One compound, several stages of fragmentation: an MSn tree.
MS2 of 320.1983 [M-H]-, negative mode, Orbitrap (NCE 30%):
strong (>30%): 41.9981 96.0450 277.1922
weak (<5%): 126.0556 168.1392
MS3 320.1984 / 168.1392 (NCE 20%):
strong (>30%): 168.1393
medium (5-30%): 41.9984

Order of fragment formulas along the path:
C17H26N3O3-, minus C7H8N2O2 gives C10H18NO-
Formula	C17H27N3O3
Smiles	CCn1cc(CNC(=O)CCCC2CCCCC2)c(=O)[nH]c1=O
